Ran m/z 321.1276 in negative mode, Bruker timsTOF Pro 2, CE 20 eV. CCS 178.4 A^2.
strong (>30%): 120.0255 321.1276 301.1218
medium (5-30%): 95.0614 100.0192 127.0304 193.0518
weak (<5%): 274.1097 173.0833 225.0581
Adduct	[M-H]-
Formula	C17H15FN6
Smiles	Cc1cc(C)n(-c2cncc(NCc3ccc(C#N)cc3F)n2)n1
